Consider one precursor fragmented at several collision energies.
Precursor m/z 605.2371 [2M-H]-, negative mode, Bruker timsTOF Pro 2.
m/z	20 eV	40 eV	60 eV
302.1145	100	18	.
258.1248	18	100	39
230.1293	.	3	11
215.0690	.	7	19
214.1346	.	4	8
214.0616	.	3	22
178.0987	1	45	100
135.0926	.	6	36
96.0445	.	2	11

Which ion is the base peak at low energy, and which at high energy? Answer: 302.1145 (C15H16N3O4-) and 178.0987 (C9H12N3O-), respectively.
1. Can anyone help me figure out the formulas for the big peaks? 302.1145 C15H16N3O4-; 258.1248 C14H16N3O2-; 230.1293 C13H16N3O-; 214.0616 C11H8N3O2-; 178.0987 C9H12N3O-; 135.0926 C8H11N2-; 96.0445 C5H6NO-
2. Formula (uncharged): C15H17N3O4
3. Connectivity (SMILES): Cc1ncc(C(=O)NCc2ccc(C(=O)O)o2)c(C(C)C)n1
